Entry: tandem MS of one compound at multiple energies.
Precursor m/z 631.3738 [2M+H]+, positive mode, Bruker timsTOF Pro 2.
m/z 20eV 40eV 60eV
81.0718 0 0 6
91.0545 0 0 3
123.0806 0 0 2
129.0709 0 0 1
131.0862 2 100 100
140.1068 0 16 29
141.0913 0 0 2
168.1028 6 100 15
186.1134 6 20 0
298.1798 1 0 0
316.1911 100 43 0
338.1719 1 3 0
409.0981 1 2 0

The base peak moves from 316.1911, C19H26NO3+, at the lowest energy to 131.0862, C10H11+, at the highest.
FORMULA: C19H25NO3
SMILES: Cc1ccc2c(c1)C(NC(=O)CC1CCC(C(=O)O)CC1)CC2
NAME: 4-{[(6-methyl-2,3-dihydro-1H-inden-1-yl)carbamoyl]methyl}cyclohexane-1-carboxylic acid
